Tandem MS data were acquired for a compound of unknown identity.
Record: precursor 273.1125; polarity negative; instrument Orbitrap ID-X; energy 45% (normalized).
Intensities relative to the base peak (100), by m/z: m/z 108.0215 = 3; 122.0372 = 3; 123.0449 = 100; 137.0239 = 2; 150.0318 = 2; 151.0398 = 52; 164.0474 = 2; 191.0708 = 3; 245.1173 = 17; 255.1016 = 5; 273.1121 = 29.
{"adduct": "[M-H]-", "neutral_mass": "274.1205", "precursor_ion": "C16H17O4-", "fragments": "255.1016 C16H15O3-, 245.1173 C15H17O3-, 191.0708 C11H11O3-, 151.0398 C8H7O3-, 123.0449 C7H7O2-, 108.0215 C6H4O2-", "neutral_losses": "H2O (water) to 255.1016, CO (carbon monoxide) to 245.1173", "formula": "C16H18O4", "rdbe": "8", "class": "Organooxygen compounds / Carbonyl compounds", "groups": "ketone", "smiles": "CC1=C(O)C(=O)C23CC(=O)CCC2C=CC(C)C3C1=O"}
